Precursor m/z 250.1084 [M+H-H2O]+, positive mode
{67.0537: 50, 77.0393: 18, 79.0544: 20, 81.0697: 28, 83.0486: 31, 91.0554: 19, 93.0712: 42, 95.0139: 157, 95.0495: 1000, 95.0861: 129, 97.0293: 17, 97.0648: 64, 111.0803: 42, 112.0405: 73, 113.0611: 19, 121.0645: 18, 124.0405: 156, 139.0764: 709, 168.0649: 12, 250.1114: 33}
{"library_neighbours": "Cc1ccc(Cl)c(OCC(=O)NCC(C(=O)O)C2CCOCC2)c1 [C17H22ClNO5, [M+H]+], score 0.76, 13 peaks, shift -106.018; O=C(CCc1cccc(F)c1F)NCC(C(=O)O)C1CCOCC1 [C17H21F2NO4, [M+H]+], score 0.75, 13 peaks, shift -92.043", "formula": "C13H17NO5", "fragments": "139.0764 C8H11O2+; 95.0495 C6H7O+; 95.0139 C5H3O2+", "groups": "carboxylic acid, amide, furan", "name": "3-[(furan-2-yl)formamido]-2-(oxan-4-yl)propanoic acid", "smiles": "c1coc(C(=O)NCC(C(=O)O)C2CCOCC2)c1", "instrument": "Bruker timsTOF Pro 2", "collision_energy": "20 eV", "ccs": "154.0"}
